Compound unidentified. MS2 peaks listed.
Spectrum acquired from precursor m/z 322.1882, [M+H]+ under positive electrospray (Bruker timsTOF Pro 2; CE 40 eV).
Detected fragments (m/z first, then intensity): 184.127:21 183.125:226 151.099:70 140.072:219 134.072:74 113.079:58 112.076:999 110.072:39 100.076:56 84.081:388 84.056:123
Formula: C15H23N5O3
Smiles: COC1CC(c2nc(C)n[nH]2)N(C(=O)CN2CCCCC2=O)C1
Name: 1-{2-[(2S,4R)-4-methoxy-2-(3-methyl-1H-1,2,4-triazol-5-yl)pyrrolidin-1-yl]-2-oxoethyl}piperidin-2-one
